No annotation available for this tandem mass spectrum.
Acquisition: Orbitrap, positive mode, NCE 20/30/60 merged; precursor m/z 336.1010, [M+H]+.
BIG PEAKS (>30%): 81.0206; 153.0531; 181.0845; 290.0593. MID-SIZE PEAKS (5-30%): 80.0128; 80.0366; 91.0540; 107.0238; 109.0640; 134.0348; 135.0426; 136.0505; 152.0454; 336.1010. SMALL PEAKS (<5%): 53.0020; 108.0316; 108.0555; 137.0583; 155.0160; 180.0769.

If [M+H]+ is correct, the neutral compound is 336.1010 - 1.0073 = 335.0937 Da.
Elemental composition C15H17N3O4S (-0.8 ppm, RDBE 9), picked from 39 formulas within 5 ppm.
Major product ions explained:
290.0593 C13H12N3O3S+, loss of ethanol (C2H6O)
181.0845 C8H11N3O2+, loss of C7H7O2S
153.0531 C6H7N3O2+, loss of C9H11O2S
135.0426 C6H5N3O+, loss of C9H13O3S
107.0238 C5H3N2O+, loss of C10H15NO3S
91.0540 C7H7+, loss of C8H11N3O4S
80.0366 C4H4N2+, loss of C11H14NO4S
Possible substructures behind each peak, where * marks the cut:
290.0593 *C(=O)c1cnn2c1N(S(=O)(=O)c1cccc(C)c1)CC2
181.0845 *N1CCn2ncc(C(=O)OCC)c21
153.0531 *OC(=O)c1cnn2c1N(*)CC2
135.0426 *C(=O)c1cnn2c1N(*)CC2
Correct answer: CCOC(=O)c1cnn2c1N(S(=O)(=O)c1cccc(C)c1)CC2 with formula C15H17N3O4S
